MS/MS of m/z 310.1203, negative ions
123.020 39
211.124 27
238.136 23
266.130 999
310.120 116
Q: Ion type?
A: [M-H]-
Q: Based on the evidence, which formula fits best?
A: C17H17N3O3
Q: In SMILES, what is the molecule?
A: CC1CCCN(C(=O)c2cnc(C(=O)O)cn2)c2ccccc21
Q: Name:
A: 5-(5-methyl-2,3,4,5-tetrahydro-1H-1-benzazepine-1-carbonyl)pyrazine-2-carboxylic acid
Q: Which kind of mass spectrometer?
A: Bruker timsTOF Pro 2
Q: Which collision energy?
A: 20 eV
Q: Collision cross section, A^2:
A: 181.6
